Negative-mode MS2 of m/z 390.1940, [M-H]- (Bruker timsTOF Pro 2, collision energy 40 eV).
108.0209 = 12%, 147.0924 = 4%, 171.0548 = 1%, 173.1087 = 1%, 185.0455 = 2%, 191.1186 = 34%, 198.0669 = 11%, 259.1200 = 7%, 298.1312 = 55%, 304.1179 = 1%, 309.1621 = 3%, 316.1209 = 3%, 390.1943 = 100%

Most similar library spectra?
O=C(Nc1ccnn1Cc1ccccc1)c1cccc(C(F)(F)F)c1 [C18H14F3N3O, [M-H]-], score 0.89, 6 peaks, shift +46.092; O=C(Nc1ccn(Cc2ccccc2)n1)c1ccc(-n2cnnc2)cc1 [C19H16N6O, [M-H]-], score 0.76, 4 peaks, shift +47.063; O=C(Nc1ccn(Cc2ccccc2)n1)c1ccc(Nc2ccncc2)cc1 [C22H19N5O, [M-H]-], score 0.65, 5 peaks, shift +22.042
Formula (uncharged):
C22H25N5O2
Functional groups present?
amide; benzene ring; pyridine; morpholine; pyrazole
Elucidated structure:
CC1CN(c2ccc(C(=O)Nc3ccnn3Cc3ccccc3)cn2)CC(C)O1
